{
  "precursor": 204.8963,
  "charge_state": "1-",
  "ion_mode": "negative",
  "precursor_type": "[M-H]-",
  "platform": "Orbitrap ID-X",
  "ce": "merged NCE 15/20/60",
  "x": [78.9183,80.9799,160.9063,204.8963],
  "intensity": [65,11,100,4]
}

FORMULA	C5H3BrO2S
PRECURSOR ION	C5H2BrO2S-
DIAGNOSTIC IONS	78.9183 = bromide
RDBE	4
SMILES	O=C(O)c1ccc(Br)s1
